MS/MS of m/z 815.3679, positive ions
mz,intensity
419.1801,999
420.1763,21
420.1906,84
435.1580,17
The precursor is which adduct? [2M+Na]+. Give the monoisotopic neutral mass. 396.1910. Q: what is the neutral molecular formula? C20H24N6O3. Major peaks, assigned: 419.1801 C20H24N6NaO3+. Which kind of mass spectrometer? Bruker timsTOF Pro 2. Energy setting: 20 eV. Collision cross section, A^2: 267.5.
